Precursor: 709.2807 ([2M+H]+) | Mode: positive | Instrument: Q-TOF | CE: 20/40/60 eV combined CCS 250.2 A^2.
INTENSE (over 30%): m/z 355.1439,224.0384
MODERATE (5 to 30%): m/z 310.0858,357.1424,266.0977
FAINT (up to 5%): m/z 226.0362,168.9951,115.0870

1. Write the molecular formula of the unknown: C15H22N4O4S
2. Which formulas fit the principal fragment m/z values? 310.0858 C13H16N3O4S+, 168.9951 C7H5O3S+
3. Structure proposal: C=CCNS(=O)(=O)c1cccc(C(=O)NCCNC(=O)N(C)C)c1
4. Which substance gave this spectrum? N-{2-[(dimethylcarbamoyl)amino]ethyl}-3-[(prop-2-en-1-yl)sulfamoyl]benzamide
